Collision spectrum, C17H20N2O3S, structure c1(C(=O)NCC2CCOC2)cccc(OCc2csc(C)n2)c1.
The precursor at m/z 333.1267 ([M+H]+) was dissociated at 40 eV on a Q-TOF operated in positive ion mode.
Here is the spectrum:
Mass | 232.043 | 215.040 | 204.049 | 203.040 | 191.017 | 176.054 | 163.022 | 147.045 | 146.061 | 135.027 | 121.029 | 112.022 | 91.054 | 70.996
rel_int | 36 | 3 | 22 | 2 | 5 | 16 | 19 | 7 | 2 | 8 | 7 | 100 | 2 | 12
ann | C12H10NO2S+ | C12H9NOS+ | C11H10NOS+ | C11H9NOS+ | - | C10H10NS+ | - | C9H7O2+ | C9H8NO+ | - | C7H5O2+ | C5H6NS+ | C7H7+ | -
Collision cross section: 175.9
